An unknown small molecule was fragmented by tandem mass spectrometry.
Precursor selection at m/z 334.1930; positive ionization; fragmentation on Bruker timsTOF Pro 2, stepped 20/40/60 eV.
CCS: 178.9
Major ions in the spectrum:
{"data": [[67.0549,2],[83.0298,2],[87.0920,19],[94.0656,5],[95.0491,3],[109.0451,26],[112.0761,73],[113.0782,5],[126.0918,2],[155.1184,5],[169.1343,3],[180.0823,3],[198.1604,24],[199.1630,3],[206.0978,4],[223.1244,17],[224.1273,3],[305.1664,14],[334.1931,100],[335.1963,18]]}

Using [M+H]+, the arithmetic 334.1930 - 1.0073 gives 333.1857 Da for M.
Accurate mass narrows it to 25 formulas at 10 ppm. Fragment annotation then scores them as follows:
C18H24FN3O2 +1.4 ppm, 88%
C11H21F2N9O +6.0 ppm, 88%
C13H27N5O3S +6.8 ppm, 77%
Tied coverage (C18H24FN3O2 / C11H21F2N9O). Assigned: C18H24FN3O2 | +1.4 ppm | RDBE 8
Proposed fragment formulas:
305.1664 C17H22FN2O2+, loss of CH3N
223.1244 C12H16FN2O+, loss of C6H9NO
206.0978 C12H13FNO+, loss of C6H12N2O
198.1604 C10H20N3O+, loss of C8H5FO
155.1184 C8H15N2O+, loss of C10H10FNO
112.0761 C6H10NO+, loss of C12H15FN2O
109.0451 C7H6F+, loss of C11H19N3O2; fluorobenzyl
94.0656 C6H8N+, loss of C12H17FN2O2
87.0920 C4H11N2+, loss of C14H14FNO2
The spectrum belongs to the C18H24FN3O2 compound O=C1CCC(N2CCN(C(=O)Cc3cccc(F)c3)CC2)CCN1.
